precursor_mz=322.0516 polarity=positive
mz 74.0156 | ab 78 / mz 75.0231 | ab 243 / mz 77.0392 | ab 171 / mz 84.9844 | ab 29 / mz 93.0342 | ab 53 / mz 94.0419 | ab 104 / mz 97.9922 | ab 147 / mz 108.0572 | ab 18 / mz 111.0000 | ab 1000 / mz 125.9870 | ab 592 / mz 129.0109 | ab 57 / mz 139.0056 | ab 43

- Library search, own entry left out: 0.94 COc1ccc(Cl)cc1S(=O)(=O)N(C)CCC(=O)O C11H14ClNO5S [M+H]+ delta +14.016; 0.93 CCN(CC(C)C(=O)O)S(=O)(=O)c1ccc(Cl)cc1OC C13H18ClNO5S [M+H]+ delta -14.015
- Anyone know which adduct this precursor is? [M+H]+
- Based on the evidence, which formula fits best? C12H16ClNO5S
- Composition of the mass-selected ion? C12H17ClNO5S+
- Diagnostic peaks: 77.0392 = phenyl
- Anyone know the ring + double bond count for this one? 5
- Proposed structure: CCCN(CC(=O)O)S(=O)(=O)c1ccc(Cl)cc1OC
- Instrument: Bruker timsTOF Pro 2
- Which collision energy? 60 eV
- CCS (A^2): 163.5
